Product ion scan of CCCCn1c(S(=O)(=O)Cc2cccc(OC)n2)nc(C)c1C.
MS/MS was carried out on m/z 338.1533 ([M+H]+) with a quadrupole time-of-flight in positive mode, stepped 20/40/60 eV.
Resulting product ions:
S, above 30% of base peak	122.0604 143.0277 274.1922 338.1539
M, 5-30%	77.0394 79.0424 79.0549 92.0499 94.0655 95.0614 107.0369 110.0841 111.0557 151.1235 152.1309 153.1390 186.0225 199.0905 203.1059 218.1294
